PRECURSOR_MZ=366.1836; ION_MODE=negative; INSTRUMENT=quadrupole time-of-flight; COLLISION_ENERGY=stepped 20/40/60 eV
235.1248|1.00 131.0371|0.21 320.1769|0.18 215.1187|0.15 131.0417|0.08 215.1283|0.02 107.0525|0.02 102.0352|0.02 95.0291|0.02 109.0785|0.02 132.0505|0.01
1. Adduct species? [M+HCOO]-
2. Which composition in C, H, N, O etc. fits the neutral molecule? C17H24FN3O2
3. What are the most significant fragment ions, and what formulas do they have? 320.1769 C17H23FN3O2-; 235.1248 C13H16FN2O-; 215.1187 C13H15N2O-
4. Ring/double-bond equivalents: 7
5. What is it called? N3-[(2-fluorophenyl)methyl]-N1-(propan-2-yl)piperidine-1,3-dicarboxamide
6. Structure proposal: CC(C)NC(=O)N1CCCC(C(=O)NCc2ccccc2F)C1
